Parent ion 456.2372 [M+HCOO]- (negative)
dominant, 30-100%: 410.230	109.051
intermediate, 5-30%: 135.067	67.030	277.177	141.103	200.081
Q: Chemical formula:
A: C21H29N7O2
Q: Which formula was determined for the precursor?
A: C22H30N7O4-
Q: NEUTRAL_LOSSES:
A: CH2O2 (formic acid from the adduct) to 410.230
Q: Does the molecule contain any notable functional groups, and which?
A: amide, tertiary amine, benzene ring, piperazine, pyrimidine
Q: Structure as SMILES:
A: CC(C)NC(=O)CN1CCN(c2ncc(C(=O)NCc3ccccc3)c(N)n2)CC1
Q: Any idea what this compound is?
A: 4-AMINO-N-BENZYL-2-(4-{[(PROPAN-2-YL)CARBAMOYL]METHYL}PIPERAZIN-1-YL)PYRIMIDINE-5-CARBOXAMIDE
Q: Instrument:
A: Orbitrap ID-X
Q: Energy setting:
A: NCE 20/30/60 merged
